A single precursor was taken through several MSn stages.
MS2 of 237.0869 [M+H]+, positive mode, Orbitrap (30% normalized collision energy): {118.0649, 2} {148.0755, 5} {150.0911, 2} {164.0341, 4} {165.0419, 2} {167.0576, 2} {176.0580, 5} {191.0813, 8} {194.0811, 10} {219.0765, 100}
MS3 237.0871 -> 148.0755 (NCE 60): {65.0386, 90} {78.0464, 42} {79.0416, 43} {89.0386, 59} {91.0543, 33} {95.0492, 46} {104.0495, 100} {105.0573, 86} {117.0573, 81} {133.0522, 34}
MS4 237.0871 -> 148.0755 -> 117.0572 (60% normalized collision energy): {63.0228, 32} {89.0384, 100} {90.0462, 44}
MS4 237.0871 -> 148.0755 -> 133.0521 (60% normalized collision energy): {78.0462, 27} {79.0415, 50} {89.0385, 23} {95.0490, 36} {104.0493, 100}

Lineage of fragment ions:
C11H13N2O4+ -(C2H3NO3)-> C9H10NO+ -(CH3O)-> C8H7N+
C11H13N2O4+ -(C2H3NO3)-> C9H10NO+ -(CH3)-> C8H7NO+
{"formula": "C11H12N2O4", "smiles": "COc1ccc(C(=O)O)cc1N1CCNC1=O"}
